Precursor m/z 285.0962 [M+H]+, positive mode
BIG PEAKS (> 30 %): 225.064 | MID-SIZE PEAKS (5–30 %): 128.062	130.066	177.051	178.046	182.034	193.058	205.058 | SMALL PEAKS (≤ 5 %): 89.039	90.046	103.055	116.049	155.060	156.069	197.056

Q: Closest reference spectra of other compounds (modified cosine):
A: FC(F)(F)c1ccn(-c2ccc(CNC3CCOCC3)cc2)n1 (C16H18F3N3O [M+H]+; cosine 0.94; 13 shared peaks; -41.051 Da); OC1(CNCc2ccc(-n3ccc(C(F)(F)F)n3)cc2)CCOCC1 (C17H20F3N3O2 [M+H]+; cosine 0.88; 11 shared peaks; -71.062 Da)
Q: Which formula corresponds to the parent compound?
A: C12H11F3N4O
Q: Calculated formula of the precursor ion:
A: C12H12F3N4O+
Q: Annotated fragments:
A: 225.064 C11H8F3N2+; 193.058 C10H7F2N2+; 178.046 C10H6F2N+; 155.060 C10H7N2+
Q: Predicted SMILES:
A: NC(=O)NCc1ccc(-n2ccc(C(F)(F)F)n2)cc1
Q: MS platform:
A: Bruker timsTOF Pro 2
Q: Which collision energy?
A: 40 eV
Q: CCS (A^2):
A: 169.6
